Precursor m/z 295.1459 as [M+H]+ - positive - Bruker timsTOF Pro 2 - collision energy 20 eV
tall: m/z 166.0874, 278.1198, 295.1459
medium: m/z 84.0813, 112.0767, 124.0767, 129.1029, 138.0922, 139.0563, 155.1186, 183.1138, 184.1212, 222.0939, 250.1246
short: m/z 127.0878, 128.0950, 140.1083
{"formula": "C15H19FN2O3", "smiles": "CC(Oc1ccc(F)cc1)C(=O)N1CCCC(C(N)=O)C1"}
